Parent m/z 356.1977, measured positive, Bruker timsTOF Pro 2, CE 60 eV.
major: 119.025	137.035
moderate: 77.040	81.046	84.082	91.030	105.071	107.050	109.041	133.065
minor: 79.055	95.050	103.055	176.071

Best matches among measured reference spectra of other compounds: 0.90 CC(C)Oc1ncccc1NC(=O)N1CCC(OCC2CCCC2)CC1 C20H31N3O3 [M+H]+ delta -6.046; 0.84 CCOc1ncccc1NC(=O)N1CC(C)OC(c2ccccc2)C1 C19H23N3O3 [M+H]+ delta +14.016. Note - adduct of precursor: [M+H]+. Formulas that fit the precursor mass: C18H30NO4P (-2.3 ppm), C20H25N3O3 (+2.3 ppm), C14H27F2N3O5 (-4.1 ppm), C15H34ClN3S2 (+6.1 ppm), C15H23F2N7O (-7.9 ppm); 43 CHNOPSFCl formulas within 10 ppm. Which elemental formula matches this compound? C20H25N3O3. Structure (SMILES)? c1cnc(OC(C)C)c(NC(=O)N2CCC(Oc3ccccc3)CC2)c1. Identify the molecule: 4-phenoxy-N-[2-(propan-2-yloxy)pyridin-3-yl]piperidine-1-carboxamide.
